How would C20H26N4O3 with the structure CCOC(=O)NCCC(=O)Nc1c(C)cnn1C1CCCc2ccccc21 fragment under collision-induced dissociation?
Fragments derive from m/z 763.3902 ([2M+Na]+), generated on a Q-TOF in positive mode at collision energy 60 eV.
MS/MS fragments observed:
Mass	rel_int
263.112	41
304.143	5
347.151	3
393.190	100
CCS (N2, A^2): 265.2
